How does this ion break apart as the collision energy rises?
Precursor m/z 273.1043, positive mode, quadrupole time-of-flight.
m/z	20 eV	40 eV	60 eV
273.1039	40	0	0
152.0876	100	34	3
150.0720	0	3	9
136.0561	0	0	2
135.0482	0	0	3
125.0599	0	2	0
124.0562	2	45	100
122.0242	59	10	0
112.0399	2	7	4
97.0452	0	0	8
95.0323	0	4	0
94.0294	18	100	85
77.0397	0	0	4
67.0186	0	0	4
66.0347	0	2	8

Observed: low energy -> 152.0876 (C9H11FN+) base peak; high energy -> 124.0562 (C7H7FN+) base peak.
What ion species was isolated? [M+H]+. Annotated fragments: 152.0876 C9H11FN+, 124.0562 C7H7FN+, 122.0242 C6H4NO2+. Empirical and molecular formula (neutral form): C15H13FN2O2. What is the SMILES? O=C(c1ncccc1O)N1CCCc2cc(F)ccc21.
